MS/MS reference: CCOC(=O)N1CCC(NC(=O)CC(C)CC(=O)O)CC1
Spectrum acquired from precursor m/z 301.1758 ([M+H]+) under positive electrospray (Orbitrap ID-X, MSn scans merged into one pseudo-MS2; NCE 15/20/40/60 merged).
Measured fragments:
55.0540/0.12
56.0493/0.26
59.0488/0.05
67.0540/0.05
74.0235/0.13
84.0805/0.70
101.0593/0.05
112.1118/0.06
128.0704/0.62
129.0542/0.04
156.1016/1.00
173.1283/0.08
255.1338/0.05
283.1654/0.12
301.1754/0.13
